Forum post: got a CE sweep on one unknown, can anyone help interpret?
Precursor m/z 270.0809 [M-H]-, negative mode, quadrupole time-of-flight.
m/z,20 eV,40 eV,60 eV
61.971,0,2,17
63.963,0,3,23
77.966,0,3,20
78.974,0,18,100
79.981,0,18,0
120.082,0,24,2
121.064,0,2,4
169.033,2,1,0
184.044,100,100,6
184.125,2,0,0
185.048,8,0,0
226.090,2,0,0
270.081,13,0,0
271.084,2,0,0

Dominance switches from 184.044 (C8H10NO2S-) to 78.974 (HNO2S-) across the collision energy range.
Q: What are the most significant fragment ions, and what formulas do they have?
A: 184.044 C8H10NO2S-; 79.981 H2NO2S-; 78.974 HNO2S-; 77.966 NO2S-; 63.963 O2S-; 61.971 NOS-
Q: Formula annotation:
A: C12H17NO4S
Q: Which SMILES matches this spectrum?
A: Cc1ccc(C)c(S(=O)(=O)NCCCC(=O)O)c1
Q: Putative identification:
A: 4-(2,5-dimethylbenzenesulfonamido)butanoic acid
